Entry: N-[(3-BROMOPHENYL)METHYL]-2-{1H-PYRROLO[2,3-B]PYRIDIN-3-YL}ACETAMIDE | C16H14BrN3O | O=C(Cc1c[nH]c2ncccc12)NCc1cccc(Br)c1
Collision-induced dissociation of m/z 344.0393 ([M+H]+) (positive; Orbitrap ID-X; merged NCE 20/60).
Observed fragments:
344.039|100
131.060|71
168.965|20
132.068|13
159.055|7
133.076|4
